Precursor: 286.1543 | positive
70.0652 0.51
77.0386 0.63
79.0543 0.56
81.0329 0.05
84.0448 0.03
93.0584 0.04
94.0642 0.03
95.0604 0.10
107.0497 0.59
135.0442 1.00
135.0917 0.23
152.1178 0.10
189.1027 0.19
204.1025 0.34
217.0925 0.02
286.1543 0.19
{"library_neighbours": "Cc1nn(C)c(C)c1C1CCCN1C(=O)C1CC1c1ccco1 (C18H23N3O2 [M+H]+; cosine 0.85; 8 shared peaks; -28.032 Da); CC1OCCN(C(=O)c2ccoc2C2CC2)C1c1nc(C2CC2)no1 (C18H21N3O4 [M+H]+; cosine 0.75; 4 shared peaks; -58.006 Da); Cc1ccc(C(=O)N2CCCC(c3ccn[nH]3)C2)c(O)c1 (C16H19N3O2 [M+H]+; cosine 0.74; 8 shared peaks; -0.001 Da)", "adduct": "[M+H]+", "neutral_mass": "285.1477", "formula": "C16H19N3O2", "diagnostic_ions": "70.0652 = pyrrolinium (proline/pyrrolidine immonium)", "smiles": "Cn1cc(C2CCCN2C(=O)C2CC2c2ccco2)cn1", "instrument": "Bruker timsTOF Pro 2", "collision_energy": "stepped 20/40/60 eV", "ccs": "162.4"}
